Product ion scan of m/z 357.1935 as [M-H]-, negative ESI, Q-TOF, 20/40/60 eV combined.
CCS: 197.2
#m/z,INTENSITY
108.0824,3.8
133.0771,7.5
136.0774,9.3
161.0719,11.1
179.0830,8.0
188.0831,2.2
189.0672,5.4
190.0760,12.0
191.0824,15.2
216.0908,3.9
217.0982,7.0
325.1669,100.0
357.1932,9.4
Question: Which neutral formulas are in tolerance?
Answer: C19H26N4O3 (+0.8 ppm), C19H34O2S2 (+2.1 ppm), C16H32F2O4S (+5.1 ppm), C15H30N6S2 (+9.6 ppm); 45 CHNOPSFCl formulas within 10 ppm
Question: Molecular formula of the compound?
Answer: C19H26N4O3
Question: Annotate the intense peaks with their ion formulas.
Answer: 325.1669 C18H21N4O2-, 191.0824 C10H11N2O2-, 190.0760 C10H10N2O2-
Question: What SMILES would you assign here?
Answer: COC1CC(c2nc(C)c(C)[nH]2)N(C(=O)c2cc(O)nc(C(C)C)c2)C1
